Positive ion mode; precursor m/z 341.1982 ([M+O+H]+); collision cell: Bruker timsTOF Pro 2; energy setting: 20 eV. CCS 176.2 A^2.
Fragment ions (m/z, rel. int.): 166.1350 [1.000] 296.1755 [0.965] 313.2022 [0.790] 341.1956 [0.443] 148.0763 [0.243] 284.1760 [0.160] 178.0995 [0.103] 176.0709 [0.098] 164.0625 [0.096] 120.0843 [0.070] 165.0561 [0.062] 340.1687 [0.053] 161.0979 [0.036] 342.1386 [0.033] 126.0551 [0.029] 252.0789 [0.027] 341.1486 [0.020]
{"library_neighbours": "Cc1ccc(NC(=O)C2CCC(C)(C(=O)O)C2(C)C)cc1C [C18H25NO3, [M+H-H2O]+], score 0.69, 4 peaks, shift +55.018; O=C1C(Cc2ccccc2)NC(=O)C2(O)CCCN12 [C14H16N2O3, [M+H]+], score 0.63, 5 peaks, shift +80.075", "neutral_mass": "324.1950", "candidate_formulas": "C16H33FOS2 (+1.0 ppm), C19H24N4O (+3.1 ppm), C13H26F2N4O3 (-4.0 ppm), C14H24F4N4 (+7.1 ppm); 23 CHNOPSFCl formulas within 10 ppm", "formula": "C19H24N4O", "fragments": "313.2022 C18H25N4O+, 296.1755 C18H22N3O+, 166.1350 C9H16N3+", "groups": "amide, secondary amine, pyridine, piperazine", "smiles": "c1ncccc1C1CN(C(=O)c2cc(C)n(C3CC3)c2C)CCN1"}
